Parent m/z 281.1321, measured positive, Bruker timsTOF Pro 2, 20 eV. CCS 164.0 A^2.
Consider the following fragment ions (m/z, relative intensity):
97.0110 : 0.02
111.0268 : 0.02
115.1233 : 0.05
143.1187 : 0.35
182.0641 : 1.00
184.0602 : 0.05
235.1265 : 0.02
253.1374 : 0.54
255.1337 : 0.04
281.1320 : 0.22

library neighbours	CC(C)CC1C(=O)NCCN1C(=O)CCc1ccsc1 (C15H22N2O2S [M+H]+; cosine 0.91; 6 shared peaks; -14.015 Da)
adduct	[M+H]+
candidate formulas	C12H14F2N6 (+0.1 ppm), C14H20N2O2S (+1.0 ppm), C13H25ClO2S (-5.6 ppm), C15H21O3P (+7.1 ppm), C12H19F3N2S (+9.7 ppm); 25 CHNOPSFCl formulas within 10 ppm
formula	C14H20N2O2S
neutral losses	CO (carbon monoxide) to 253.1374
smiles	CC(C)C1C(=O)NCCN1C(=O)CCc1ccsc1
